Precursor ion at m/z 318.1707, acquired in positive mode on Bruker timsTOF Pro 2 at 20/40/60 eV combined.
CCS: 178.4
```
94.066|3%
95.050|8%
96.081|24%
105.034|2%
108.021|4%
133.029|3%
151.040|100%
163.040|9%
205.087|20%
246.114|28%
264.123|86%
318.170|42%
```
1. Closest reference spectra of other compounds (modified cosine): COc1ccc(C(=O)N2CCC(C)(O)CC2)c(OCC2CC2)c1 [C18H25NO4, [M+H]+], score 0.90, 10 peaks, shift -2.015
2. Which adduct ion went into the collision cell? [M+H]+
3. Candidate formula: C18H23NO4
4. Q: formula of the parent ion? C18H24NO4+
5. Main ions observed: 264.123 C14H18NO4+; 246.114 C14H16NO3+; 205.087 C12H13O3+; 151.040 C8H7O3+; 96.081 C6H10N+
6. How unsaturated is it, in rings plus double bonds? 8
7. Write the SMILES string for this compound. COc1ccc(C(=O)N2CC(O)C3(CC3)C2)c(OCC2CC2)c1
